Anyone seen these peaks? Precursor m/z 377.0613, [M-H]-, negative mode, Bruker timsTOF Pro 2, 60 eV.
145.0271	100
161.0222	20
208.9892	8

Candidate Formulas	C15H17F3N2O2S2 (+0.6 ppm), C11H21Cl2FN4O3S (-2.6 ppm), C19H16ClFO5 (+4.1 ppm), C10H9F3N8O5 (+10.0 ppm); 180 CHNOPSFCl formulas within 10 ppm
Formula	C15H17F3N2O2S2
Fragments	208.9892 C7H4F3O2S-, 145.0271 C7H4F3-
Name	N-[2-(dimethylamino)-2-(thiophen-2-yl)ethyl]-4-(trifluoromethyl)benzene-1-sulfonamide
Smiles	CN(C)C(CNS(=O)(=O)c1ccc(C(F)(F)F)cc1)c1cccs1
